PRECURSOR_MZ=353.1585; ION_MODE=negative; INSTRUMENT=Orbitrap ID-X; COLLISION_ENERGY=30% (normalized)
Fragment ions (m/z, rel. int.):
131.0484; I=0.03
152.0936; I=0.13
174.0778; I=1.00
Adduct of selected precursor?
[M-H]-
What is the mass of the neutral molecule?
354.1665
Which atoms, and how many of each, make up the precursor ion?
C15H17N10O-
Give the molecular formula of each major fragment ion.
174.0778 C8H8N5-; 152.0936 C6H10N5-
m/z 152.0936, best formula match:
C6H10N5-
The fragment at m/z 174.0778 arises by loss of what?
C7H9N5O
Q: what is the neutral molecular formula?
C15H18N10O
What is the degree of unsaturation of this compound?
12
Structural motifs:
urea, benzene ring
Translate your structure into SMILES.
Cc1nnnn1-c1cccc(NC(=O)NC2CCc3nnnn3CC2)c1
